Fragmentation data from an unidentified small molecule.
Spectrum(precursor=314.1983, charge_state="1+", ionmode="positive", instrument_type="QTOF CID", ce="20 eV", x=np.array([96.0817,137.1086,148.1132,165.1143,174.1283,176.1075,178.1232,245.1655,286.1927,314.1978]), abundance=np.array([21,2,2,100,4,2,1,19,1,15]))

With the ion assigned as [M+H]+, the free molecule has mass 314.1983 - 1.0073 = 313.1910.
Within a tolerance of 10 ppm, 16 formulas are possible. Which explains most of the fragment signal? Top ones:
C14H24FN5O2 -1.2 ppm, 100%
C17H23N5O +2.4 ppm, 100%
C15H28N3O2P -2.8 ppm, 88%
C16H27NO5 +6.7 ppm, 94%
Rather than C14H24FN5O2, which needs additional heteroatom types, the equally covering C17H23N5O is selected (+2.4 ppm, RDBE 9).
Product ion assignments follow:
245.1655 C15H21N2O+, loss of C2H3N3
165.1143 C8H13N4+, loss of C9H11NO
96.0817 C6H10N+, loss of C11H14N4O
So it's Cc1ccc(NC(=O)C(C)N2CCC(n3ccnn3)C2)c(C)c1, which fits C17H23N5O.
